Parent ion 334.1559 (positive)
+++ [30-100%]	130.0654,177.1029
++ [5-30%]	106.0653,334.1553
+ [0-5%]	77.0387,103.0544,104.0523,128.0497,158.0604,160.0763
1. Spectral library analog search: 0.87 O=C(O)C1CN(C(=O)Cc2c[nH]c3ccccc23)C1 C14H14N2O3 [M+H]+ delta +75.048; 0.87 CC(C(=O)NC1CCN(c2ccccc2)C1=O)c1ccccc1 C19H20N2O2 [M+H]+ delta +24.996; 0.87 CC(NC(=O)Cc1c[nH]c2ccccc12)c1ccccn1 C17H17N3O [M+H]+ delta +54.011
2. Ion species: [M+H]+
3. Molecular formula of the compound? C20H19N3O2
4. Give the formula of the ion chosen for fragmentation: C20H20N3O2+
5. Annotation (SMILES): O=C(Cc1c[nH]c2ccccc12)NC1CCN(c2ccccc2)C1=O
6. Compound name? 2-(1H-indol-3-yl)-N-(2-oxo-1-phenylpyrrolidin-3-yl)acetamide
7. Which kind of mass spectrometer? Bruker timsTOF Pro 2
8. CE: 20/40/60 eV combined
9. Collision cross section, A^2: 181.4
